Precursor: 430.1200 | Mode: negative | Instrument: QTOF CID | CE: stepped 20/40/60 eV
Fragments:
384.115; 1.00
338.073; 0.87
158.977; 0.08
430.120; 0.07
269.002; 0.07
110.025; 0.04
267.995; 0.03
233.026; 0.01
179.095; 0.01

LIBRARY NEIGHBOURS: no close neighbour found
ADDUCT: [M+HCOO]-
FORMULA: C19H25Cl2NO3
PRECURSOR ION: C20H26Cl2NO5-
GROUPS: amide; alcohol; benzene ring; aryl chloride
SMILES: CCOC1CC(O)(CNC(=O)C2CC2c2cccc(Cl)c2Cl)C1(C)C
